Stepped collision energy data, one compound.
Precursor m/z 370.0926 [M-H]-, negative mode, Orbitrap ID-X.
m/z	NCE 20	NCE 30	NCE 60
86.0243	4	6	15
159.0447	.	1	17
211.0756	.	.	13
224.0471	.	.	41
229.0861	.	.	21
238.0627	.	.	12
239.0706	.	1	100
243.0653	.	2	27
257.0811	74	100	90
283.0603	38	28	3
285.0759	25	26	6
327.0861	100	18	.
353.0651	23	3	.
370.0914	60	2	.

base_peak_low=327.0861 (C18H15O6-); base_peak_high=239.0706 (C15H11O3-)
FRAGMENTS: 353.0651 C19H13O7-, 327.0861 C18H15O6-, 285.0759 C16H13O5-, 283.0603 C16H11O5-, 257.0811 C15H13O4-, 243.0653 C14H11O4-, 239.0706 C15H11O3-, 238.0627 C15H10O3-
FORMULA: C19H17NO7
CLASS: Phenylpropanoids and polyketides > Tetracyclines
SMILES: NC(=O)C1=C(O)C2(O)C(=O)C3=C(O)c4c(O)cccc4CC3CC2CC1=O
NAME: Incyclinide
